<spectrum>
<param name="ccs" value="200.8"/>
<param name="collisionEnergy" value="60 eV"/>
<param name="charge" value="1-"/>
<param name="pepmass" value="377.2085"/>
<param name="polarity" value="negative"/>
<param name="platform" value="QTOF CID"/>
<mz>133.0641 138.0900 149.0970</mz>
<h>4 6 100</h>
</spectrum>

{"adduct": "[M+HCOO]-", "neutral_mass": "332.2100", "formula": "C19H28N2O3", "smiles": "CC(C)(C)c1ccc(OCCCC(=O)N2CCC(C(N)=O)C2)cc1"}
